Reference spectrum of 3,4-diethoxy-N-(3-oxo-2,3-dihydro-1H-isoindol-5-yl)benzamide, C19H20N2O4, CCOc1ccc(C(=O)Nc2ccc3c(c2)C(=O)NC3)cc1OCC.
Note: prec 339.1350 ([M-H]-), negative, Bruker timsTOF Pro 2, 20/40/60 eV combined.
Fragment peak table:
strong (>30%): 281.0579 339.1361
medium (5-30%): 105.0224 107.0138 173.0354 295.0739 309.0896 310.0966
weak (<5%): 265.0626 280.0499
